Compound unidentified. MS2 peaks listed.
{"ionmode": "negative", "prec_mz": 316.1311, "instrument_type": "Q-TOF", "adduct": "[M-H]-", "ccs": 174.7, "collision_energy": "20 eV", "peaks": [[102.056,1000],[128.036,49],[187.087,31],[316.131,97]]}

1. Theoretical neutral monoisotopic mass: 317.1376
2. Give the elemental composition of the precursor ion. C16H18N3O4-
3. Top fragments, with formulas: 187.087 C11H11N2O-; 128.036 C5H6NO3-; 102.056 C4H8NO2-
4. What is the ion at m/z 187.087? C11H11N2O-
5. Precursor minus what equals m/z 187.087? C5H7NO3
6. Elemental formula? C16H19N3O4
7. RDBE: 9
8. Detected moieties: carboxylic acid; urea; benzene ring; pyridine
9. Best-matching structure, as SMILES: Cn1c(=O)c(CNC(=O)NCCCC(=O)O)cc2ccccc21
10. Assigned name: 4-({[(1-methyl-2-oxo-1,2-dihydroquinolin-3-yl)methyl]carbamoyl}amino)butanoic acid
